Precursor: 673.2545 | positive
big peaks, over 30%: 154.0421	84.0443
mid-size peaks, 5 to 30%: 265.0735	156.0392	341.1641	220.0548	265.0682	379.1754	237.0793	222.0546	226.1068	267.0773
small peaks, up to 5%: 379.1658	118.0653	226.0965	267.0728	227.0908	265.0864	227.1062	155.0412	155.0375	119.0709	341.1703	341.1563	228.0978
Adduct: [2M+H]+
Formula: C17H21ClN2O3
Precursor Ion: C34H43Cl2N4O6+
Fragments: 265.0735 C13H14ClN2O2+; 237.0793 C12H14ClN2O+; 154.0421 C8H9ClN+; 118.0653 C8H8N+; 84.0443 C4H6NO+
Rdbe: 8
Smiles: CC1(C)COC(c2cccc(Cl)c2)CN1C(=O)C1CCC(=O)N1
Instrument: Bruker timsTOF Pro 2
Collision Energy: 60 eV
Ccs: 255.5
